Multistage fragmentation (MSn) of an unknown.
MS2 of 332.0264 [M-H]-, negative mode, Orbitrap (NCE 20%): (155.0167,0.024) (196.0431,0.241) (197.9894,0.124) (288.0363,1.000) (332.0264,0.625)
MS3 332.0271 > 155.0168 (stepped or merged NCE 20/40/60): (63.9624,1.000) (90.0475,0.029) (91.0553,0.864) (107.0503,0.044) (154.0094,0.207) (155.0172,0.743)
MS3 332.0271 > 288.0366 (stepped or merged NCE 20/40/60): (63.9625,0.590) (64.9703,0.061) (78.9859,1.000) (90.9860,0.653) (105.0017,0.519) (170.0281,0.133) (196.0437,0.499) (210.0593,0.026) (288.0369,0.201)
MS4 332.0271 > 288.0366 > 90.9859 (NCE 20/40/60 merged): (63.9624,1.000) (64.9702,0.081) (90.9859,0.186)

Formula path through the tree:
C12H14NO6S2- -(C5H7NO4S)-> C7H7O2S-
C12H14NO6S2- -(CO2)-> C11H14NO4S2- -(C9H11NO2S)-> C2H3O2S-
FORMULA	C12H15NO6S2
SMILES	c1c(C(=O)O)ccc(S(=O)(=O)N2CCS(=O)(=O)CC2)c1C
NAME	4-[(1,1-dioxo-1lambda6-thiomorpholin-4-yl)sulfonyl]-3-methylbenzoic acid
